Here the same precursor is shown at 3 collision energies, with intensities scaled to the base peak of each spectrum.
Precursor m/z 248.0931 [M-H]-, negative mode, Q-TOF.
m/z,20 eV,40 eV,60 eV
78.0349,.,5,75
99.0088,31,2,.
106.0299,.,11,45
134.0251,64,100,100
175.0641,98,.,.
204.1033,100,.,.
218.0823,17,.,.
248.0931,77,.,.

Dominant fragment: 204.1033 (C12H14NO2-) at low energy, 134.0251 (C7H4NO2-) at high energy.
Label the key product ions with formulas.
218.0823 C12H12NO3-; 204.1033 C12H14NO2-; 175.0641 C10H9NO2-; 134.0251 C7H4NO2-; 106.0299 C6H4NO-; 99.0088 C4H3O3-; 78.0349 C5H4N-
Formula:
C13H15NO4
Identify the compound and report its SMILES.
OC(=O)C1CC(=O)N(c2ccc(OCC)cc2)C1
